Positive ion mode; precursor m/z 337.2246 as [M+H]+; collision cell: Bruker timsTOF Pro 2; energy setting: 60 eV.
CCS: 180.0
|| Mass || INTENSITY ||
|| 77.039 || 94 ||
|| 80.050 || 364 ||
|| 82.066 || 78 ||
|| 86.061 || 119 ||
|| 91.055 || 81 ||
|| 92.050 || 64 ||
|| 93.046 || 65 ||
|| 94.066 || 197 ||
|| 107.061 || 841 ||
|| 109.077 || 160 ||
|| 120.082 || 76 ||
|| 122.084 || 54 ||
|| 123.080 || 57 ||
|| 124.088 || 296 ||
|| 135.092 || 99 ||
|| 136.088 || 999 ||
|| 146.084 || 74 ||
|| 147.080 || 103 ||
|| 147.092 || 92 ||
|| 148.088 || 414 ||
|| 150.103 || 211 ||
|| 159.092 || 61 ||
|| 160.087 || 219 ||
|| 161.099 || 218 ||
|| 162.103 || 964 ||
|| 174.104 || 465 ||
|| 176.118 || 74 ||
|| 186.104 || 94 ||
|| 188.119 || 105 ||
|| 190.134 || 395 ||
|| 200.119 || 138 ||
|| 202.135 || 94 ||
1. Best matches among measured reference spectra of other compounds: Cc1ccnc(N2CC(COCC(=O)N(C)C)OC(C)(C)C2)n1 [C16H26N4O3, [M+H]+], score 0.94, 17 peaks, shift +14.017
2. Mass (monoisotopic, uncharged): 336.2161
3. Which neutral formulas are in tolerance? C17H28N4O3 (+3.5 ppm), C15H30F2N4S (+4.2 ppm), C10H25FN10O2 (+8.1 ppm); 18 CHNOPSFCl formulas within 10 ppm
4. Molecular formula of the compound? C17H28N4O3
5. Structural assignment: Cc1cnc(N2CC(COCC(=O)N(C)C)OC(C)(C)C2)nc1C
